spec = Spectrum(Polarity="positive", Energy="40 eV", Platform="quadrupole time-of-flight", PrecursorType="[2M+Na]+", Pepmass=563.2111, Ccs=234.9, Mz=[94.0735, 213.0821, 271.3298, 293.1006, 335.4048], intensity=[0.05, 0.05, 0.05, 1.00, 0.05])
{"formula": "C14H14N4O2", "fragments": "293.1006 C14H14N4NaO2+"}
